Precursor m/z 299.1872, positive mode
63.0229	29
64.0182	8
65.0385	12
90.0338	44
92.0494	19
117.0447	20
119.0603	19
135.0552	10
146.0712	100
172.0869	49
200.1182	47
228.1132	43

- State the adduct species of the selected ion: [M+H]+
- Neutral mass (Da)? 298.1794
- Neutral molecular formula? C17H22N4O
- Assign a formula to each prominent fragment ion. 228.1132 C13H14N3O+; 200.1182 C12H14N3+; 172.0869 C10H10N3+; 146.0712 C8H8N3+; 90.0338 C6H4N+
- Can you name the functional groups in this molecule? amide; nitrile; pyridine; piperidine; pyrrolidine
- Output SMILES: Cc1ccc(C#N)c(N2CCC(C(=O)N3CCCC3)CC2)n1
- Instrument: Orbitrap ID-X, MSn scans merged into one pseudo-MS2
- Collision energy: merged NCE 20/30/40/60
